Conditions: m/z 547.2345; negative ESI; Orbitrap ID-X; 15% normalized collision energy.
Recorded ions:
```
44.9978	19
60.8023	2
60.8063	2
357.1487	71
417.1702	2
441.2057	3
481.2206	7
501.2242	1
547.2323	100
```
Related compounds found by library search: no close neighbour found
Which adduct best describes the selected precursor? [M+HCOO]-
Enter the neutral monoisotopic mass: 502.2367
Possible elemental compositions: C28H35FO7 (-0.8 ppm), C27H38F4S2 (+2.4 ppm), C23H38F4O5S (-2.6 ppm); 132 CHNOPSFCl formulas within 5 ppm
Anyone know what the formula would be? C28H35FO7
Major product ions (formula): 44.9978 CHO2-
Identity: amcinonide
Report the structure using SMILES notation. CC(=O)OCC(=O)C12OC3(CCCC3)OC1CC1C3CCC4=CC(=O)C=CC4(C)C3(F)C(O)CC12C
